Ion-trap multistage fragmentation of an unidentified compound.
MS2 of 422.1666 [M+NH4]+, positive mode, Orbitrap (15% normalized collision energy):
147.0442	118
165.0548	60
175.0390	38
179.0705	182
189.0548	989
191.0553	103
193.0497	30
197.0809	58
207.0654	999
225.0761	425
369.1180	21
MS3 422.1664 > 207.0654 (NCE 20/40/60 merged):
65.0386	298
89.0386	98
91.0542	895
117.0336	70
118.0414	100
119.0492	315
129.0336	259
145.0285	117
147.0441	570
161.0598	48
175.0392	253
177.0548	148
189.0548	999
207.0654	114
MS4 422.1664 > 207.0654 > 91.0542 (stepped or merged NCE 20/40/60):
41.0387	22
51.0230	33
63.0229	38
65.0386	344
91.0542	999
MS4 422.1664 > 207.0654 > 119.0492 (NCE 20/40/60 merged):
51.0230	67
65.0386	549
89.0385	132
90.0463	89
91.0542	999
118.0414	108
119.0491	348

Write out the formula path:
C17H28NO11+ -(C6H17NO7)-> C11H11O4+ -(C4H4O4)-> C7H7+
C17H28NO11+ -(C6H17NO7)-> C11H11O4+ -(C3H4O3)-> C8H7O+
{"formula": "C17H24O11", "np_class": "Terpenoids / Monoterpenoids / Iridoids monoterpenoids", "smiles": "COC(=O)C1=COC(OC2OC(CO)C(O)C(O)C2O)C2C(CO)=CCC12O", "name": "Theviridoside", "reported_from": "Thevetia peruviana, Recordia reitzii, Lantana camara and 2 more"}
